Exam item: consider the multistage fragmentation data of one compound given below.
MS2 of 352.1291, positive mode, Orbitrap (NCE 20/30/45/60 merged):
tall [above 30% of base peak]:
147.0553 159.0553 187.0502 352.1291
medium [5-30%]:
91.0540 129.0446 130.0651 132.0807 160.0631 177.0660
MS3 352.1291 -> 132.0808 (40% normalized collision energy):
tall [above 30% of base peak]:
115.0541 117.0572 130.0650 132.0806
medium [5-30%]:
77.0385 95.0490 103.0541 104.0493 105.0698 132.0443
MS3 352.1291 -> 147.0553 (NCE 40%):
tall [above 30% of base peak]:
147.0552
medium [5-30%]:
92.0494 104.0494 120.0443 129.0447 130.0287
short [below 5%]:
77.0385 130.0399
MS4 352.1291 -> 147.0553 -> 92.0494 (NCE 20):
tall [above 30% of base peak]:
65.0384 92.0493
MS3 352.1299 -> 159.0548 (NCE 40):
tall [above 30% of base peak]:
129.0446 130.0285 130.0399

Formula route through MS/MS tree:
C19H18N3O4+ -(C10H8N2O4)-> C9H10N+
C19H18N3O4+ -(C11H11NO3)-> C8H7N2O+ -(C2HNO)-> C6H6N+
C19H18N3O4+ -(C10H11NO3)-> C9H7N2O+
1. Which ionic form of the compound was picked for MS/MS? [M+H]+
2. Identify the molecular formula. C19H17N3O4
3. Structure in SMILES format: O=C(Cn1cnc2ccccc2c1=O)NC(Cc1ccccc1)C(=O)O
